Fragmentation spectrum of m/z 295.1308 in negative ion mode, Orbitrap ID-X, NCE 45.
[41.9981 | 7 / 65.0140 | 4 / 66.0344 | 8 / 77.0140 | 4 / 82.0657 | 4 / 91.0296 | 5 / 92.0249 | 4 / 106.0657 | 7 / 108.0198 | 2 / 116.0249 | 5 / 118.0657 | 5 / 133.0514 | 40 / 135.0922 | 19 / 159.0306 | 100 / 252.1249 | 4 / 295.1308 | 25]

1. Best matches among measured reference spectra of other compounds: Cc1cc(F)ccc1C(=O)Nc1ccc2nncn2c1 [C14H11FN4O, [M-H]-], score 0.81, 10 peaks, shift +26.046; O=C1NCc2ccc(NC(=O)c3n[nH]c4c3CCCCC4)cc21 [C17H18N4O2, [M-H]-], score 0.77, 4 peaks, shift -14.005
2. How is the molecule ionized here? [M-H]-
3. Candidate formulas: C15H24N2S2 (0.0 ppm), C15H16N6O (-1.6 ppm), C13H26FO2PS (+1.9 ppm), C17H19F3O (-2.4 ppm); 15 CHNOPSFCl formulas within 5 ppm
4. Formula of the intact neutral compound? C15H16N6O
5. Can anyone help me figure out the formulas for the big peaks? 159.0306 C7H3N4O-, 135.0922 C8H11N2-, 133.0514 C6H5N4-, 106.0657 C7H8N-, 41.9981 CNO-
6. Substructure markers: 41.9981 = cyanate
7. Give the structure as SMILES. Cn1nc2c(c1C(=O)Nc1ccc3ncnn3c1)CCCC2
